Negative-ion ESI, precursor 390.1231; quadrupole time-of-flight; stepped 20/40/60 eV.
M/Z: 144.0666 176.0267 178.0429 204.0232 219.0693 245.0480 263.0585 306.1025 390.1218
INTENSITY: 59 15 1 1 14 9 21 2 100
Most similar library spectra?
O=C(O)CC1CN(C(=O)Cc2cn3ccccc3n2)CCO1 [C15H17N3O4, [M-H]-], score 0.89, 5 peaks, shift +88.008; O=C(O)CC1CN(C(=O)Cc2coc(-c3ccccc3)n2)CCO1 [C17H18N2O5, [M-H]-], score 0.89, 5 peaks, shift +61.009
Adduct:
[M-H]-
Candidate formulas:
C12H22ClN9O2S (-0.5 ppm), C19H22ClN3O4 (+1.3 ppm), C13H24ClF2N3O6 (-4.6 ppm); 128 CHNOPSFCl formulas within 10 ppm
Give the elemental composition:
C19H22ClN3O4
Main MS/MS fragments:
245.0480 C13H10ClN2O-; 219.0693 C12H12ClN2-; 176.0267 C10H7ClN-; 144.0666 C6H10NO3-
Compute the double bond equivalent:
10
Known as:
2-(4-{2-[1-(4-chlorophenyl)-3,5-dimethyl-1H-pyrazol-4-yl]acetyl}morpholin-2-yl)acetic acid
Inferred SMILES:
Cc1nn(-c2ccc(Cl)cc2)c(C)c1CC(=O)N1CCOC(CC(=O)O)C1
